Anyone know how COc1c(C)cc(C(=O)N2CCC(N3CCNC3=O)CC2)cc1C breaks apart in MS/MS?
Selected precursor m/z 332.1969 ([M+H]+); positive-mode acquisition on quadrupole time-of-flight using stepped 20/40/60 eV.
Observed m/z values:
77.039 5 C6H5+
79.054 8 C6H7+
91.054 6 C7H7+
103.054 5 C8H7+
105.070 21 C8H9+
120.057 2 C6H6N3+
163.076 100 C10H11O2+
332.197 10 C18H26N3O3+
Ion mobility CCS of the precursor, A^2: 181.4
